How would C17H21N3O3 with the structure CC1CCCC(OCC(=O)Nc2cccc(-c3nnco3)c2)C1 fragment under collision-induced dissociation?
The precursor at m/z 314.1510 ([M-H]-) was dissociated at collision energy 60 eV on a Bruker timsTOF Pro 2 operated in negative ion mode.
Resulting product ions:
dominant: [117.047 [C7H5N2-]]
intermediate: [118.031 [C7H4NO-]]
minor: [157.040 143.023]
CCS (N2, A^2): 183.2
